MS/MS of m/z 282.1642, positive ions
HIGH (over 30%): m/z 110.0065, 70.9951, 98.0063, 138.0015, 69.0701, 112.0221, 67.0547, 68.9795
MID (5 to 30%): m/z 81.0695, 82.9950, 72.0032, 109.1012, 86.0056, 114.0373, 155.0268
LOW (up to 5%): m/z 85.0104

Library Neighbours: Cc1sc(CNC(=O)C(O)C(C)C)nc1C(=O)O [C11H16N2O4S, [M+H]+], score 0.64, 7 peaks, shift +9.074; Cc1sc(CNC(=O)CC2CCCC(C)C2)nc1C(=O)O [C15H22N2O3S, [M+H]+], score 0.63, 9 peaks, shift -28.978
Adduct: [M+H]+
Neutral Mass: 281.1562
Formula: C14H23N3OS
Fragments: 138.0015 C6H4NOS+, 112.0221 C5H6NS+, 110.0065 C5H4NS+, 98.0063 C4H4NS+, 69.0701 C5H9+
Smiles: C1(CC)CCC(NC(=O)Cc2csc(CN)n2)CC1
Name: 2-[2-(aminomethyl)-1,3-thiazol-4-yl]-N-(4-ethylcyclohexyl)acetamide
Instrument: Bruker timsTOF Pro 2
Collision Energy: 60 eV
Ccs: 174.5
